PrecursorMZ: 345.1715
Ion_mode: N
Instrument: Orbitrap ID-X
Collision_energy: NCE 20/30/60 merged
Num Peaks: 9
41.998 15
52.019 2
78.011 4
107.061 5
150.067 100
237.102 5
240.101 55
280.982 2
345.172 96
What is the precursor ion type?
[M-H]-
What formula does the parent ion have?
C21H21N4O-
Give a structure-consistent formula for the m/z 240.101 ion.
C13H12N4O-
Proposed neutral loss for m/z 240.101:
C8H9
Which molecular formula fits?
C21H22N4O
What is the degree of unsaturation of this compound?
13
Candidate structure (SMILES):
Cc1ccc(CC(NC(=O)c2n[nH]c3c2CCC3)c2ccccn2)cc1
